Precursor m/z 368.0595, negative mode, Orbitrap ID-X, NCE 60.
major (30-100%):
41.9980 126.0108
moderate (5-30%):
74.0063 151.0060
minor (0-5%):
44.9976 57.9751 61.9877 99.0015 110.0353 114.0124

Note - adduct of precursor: [M+HCOO]-. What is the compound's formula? C13H14ClN5OS. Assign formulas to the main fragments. 41.9980 CNO-. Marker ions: 41.9980 = cyanate. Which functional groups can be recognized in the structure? urea, benzene ring, aryl chloride. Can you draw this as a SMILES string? Cc1nnc(N2CC(NC(=O)Nc3cccc(Cl)c3)C2)s1.
